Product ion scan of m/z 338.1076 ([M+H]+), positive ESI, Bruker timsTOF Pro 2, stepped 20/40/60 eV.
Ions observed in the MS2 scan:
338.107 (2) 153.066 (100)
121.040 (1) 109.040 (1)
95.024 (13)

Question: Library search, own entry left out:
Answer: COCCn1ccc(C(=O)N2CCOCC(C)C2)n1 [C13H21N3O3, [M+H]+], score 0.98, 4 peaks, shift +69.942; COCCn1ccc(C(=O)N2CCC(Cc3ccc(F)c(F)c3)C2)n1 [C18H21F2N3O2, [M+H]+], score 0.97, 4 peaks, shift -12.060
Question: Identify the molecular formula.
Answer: C16H17ClFN3O2
Question: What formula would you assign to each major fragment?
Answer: 153.066 C7H9N2O2+, 95.024 C4H3N2O+
Question: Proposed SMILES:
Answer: COCCn1ccc(C(=O)N2CCCc3cc(Cl)cc(F)c32)n1
